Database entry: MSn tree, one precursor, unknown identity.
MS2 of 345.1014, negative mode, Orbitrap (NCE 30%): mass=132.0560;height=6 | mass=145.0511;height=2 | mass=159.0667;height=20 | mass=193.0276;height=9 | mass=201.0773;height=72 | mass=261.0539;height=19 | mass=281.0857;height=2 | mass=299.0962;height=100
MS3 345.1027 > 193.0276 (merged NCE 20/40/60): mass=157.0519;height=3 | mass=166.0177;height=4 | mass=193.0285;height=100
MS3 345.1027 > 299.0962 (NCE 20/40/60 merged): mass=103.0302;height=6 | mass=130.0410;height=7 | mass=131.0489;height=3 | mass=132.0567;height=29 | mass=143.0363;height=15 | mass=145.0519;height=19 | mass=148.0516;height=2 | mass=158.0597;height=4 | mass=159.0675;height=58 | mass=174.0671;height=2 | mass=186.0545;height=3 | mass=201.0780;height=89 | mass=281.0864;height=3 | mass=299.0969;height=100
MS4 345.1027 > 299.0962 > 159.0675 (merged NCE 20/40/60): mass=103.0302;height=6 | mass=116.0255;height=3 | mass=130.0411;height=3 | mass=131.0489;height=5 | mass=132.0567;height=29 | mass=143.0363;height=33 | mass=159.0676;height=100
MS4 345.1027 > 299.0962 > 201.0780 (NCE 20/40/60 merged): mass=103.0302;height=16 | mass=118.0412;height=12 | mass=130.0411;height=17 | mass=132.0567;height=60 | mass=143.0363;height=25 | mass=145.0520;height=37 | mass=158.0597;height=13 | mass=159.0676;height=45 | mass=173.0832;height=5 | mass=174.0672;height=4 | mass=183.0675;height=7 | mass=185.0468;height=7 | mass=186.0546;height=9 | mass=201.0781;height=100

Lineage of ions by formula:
C16H17N4O3S- -(CH2O2)-> C15H15N4OS- -(C7H8OS)-> C8H7N4-
C16H17N4O3S- -(CH2O2)-> C15H15N4OS- -(C5H6S)-> C10H9N4O-
1. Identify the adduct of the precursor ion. [M+HCOO]-
2. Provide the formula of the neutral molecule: C15H16N4OS
3. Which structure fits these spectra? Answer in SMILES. c1nc(NCC(C)(O)Cc2ccsc2)c2ccncc2n1
